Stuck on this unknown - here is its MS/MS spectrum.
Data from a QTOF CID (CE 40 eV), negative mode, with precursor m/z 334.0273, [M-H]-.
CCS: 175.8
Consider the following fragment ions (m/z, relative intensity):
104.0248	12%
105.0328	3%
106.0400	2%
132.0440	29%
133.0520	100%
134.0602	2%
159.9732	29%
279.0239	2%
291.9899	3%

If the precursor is [M-H]-, then M = 334.0273 + 1.0073 = 335.0346 Da.
My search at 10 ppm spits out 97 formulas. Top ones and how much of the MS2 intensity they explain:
C9H8ClF2N7O3 +0.2 ppm, 100%
C7H10ClF4N7S +0.8 ppm, 100%
C11H14ClN3O5S +0.9 ppm, 100%
C14H11Cl2N5O +1.5 ppm, 100%
C14H11Cl2N5O and C9H8ClF2N7O3 tie on the fragments. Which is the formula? C14H11Cl2N5O (+1.5 ppm, RDBE 11).
MS2 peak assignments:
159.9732 C6H4Cl2N-, loss of C8H6N4O
133.0520 C6H5N4-, loss of C8H5Cl2NO
132.0440 C8H6NO-, loss of C6H4Cl2N4
104.0248 C5H2N3-, loss of C9H8Cl2N2O
Candidate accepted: CN(CC(=O)Nc1ccc(Cl)c(Cl)c1)c1nccnc1C#N, C14H11Cl2N5O.
